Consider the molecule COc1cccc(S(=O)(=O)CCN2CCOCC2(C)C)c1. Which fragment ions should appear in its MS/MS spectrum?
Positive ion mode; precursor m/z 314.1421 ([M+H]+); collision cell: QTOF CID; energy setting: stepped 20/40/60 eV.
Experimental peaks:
242.085;1.000 <C11H16NO3S+>
314.143;0.964 <C15H24NO4S+>
107.050;0.136 <C7H7O+>
155.017;0.072 <C7H7O2S+>
77.039;0.061 <C6H5+>
171.012;0.044 <C7H7O3S+>
92.026;0.043 <C6H4O+>
70.066;0.021 <C4H8N+>
